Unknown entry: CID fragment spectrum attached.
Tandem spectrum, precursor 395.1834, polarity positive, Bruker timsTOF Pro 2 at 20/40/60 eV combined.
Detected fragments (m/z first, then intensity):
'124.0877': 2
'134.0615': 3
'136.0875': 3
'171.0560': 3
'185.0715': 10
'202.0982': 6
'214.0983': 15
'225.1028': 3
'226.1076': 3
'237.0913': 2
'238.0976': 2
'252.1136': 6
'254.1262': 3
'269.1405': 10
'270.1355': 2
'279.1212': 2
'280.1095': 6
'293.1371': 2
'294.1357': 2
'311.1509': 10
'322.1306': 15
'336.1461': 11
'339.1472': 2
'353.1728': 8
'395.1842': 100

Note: [M+H]+ assumed; M = 395.1834 - 1.0073 = 394.1761 Da.
106 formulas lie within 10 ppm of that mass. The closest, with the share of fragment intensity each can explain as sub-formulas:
C13H28ClN8O2P 0.0 ppm, 98%
C11H24FN10O3P +1.7 ppm, 98%
C20H22N6O3 +2.0 ppm, 100%
Final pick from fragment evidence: C20H22N6O3, at +2.0 ppm, RDBE 13.
Fragment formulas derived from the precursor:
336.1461 C18H18N5O2+, loss of C2H5NO
322.1306 C17H16N5O2+, loss of C3H7NO
311.1509 C17H19N4O2+, loss of C3H4N2O
214.0983 C12H12N3O+, loss of C8H11N3O2
185.0715 C11H9N2O+, loss of C9H14N4O2
Suggested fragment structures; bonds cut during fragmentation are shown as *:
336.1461 *C1(c2nc(C)no2)CCN(c2ccnc(-c3ccc(OC)cc3)n2)C1
311.1509 *C1(NC(C)=O)CCN(c2ccnc(-c3ccc(OC)cc3)n2)C1
185.0715 *c1ccnc(-c2ccc(OC)cc2)n1
Note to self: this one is COc1ccc(-c2nccc(N3CCC(NC(C)=O)(c4nc(C)no4)C3)n2)cc1, C20H22N6O3.
